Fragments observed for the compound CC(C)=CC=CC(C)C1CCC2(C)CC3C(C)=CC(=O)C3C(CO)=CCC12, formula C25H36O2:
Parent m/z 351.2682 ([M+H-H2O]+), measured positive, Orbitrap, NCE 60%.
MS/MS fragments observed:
67.0540[100]
81.0696[83]
93.0696[49]
105.0696[72]
107.0853[54]
109.1009[58]
119.0853[55]
157.1010[49]
